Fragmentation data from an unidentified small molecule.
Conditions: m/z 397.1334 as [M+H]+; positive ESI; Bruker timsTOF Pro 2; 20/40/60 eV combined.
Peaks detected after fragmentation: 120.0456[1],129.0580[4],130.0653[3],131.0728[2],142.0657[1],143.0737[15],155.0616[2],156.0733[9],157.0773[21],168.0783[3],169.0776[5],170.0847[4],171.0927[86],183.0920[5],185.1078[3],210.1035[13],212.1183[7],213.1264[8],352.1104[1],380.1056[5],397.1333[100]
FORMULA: C20H20N4O3S
SMILES: C(N)(=O)c1cccc(S(=O)(=O)N2CCN(c3cncc4ccccc34)CC2)c1
